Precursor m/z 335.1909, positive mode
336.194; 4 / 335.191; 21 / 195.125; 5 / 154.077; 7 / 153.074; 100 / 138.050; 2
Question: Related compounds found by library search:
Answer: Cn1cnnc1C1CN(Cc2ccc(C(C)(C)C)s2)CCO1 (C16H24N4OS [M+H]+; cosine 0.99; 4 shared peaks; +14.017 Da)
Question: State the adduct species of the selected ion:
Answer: [M+H]+
Question: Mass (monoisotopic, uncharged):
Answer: 334.1827
Question: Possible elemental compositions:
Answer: C14H27FN4O2S (-0.8 ppm), C17H26N4OS (+2.7 ppm), C9H22F4N8O (-4.9 ppm), C10H23FN10S (+7.3 ppm); 29 CHNOPSFCl formulas within 10 ppm
Question: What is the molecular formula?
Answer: C17H26N4OS
Question: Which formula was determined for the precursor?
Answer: C17H27N4OS+
Question: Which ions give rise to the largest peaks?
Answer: 195.125 C9H15N4O+; 153.074 C9H13S+
Question: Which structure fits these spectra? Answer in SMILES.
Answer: CCn1cnnc1C1CN(Cc2ccc(C(C)(C)C)s2)CCO1
Question: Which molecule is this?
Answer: 4-[(5-tert-butylthiophen-2-yl)methyl]-2-(4-ethyl-4H-1,2,4-triazol-3-yl)morpholine
Question: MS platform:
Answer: Bruker timsTOF Pro 2
Question: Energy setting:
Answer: 20 eV
Question: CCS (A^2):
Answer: 182.0
